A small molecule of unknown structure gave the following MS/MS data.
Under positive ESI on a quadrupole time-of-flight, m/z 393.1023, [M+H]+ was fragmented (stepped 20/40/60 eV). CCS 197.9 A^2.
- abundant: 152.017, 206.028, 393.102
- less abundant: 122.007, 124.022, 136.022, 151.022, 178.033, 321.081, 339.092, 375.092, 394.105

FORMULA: C20H16N4O3S
SMILES: O=C1CCSc2ccc(C(=O)Nc3cccc(Oc4cnccn4)c3)cc2N1
